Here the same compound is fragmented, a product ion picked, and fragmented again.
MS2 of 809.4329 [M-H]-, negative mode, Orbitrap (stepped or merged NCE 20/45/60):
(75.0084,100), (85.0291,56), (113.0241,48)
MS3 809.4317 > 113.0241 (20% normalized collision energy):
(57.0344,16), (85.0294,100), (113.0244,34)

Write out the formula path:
C42H65O15- -(C37H60O12)-> C5H5O3-
formula: C42H66O15
class: Terpene glycosides
np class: Terpenoids / Triterpenoids / Oleanane triterpenoids
smiles: CC1(CO)CCC2(C(=O)OC3OC(CO)C(O)C(O)C3O)CCC3(C)C(=CCC4C5(C)CCC(OC6OC(C(=O)O)C(O)C(O)C6O)C(C)(C)C5CCC43C)C2C1
reported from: Tetraena decumbens
